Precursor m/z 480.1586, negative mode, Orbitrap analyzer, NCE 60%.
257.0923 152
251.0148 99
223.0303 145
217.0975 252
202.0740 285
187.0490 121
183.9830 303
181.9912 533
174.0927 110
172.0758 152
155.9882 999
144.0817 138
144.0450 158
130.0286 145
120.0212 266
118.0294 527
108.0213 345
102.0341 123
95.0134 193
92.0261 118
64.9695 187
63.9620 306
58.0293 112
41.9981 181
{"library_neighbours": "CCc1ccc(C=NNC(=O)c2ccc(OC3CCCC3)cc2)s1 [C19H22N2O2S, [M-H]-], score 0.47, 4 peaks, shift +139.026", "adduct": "[M-H]-", "formula": "C25H27N3O5S", "diagnostic_ions": "41.9981 = cyanate", "smiles": "CCc1noc(NC(C)=O)c1-c1ccc(OC)c(S(=O)(=O)N2CC=C(c3ccccc3)CC2)c1", "name": "N-(3-ETHYL-4-{4-METHOXY-3-[(4-PHENYL-1,2,3,6-TETRAHYDROPYRIDIN-1-YL)SULFONYL]PHENYL}-1,2-OXAZOL-5-YL)ACETAMIDE"}
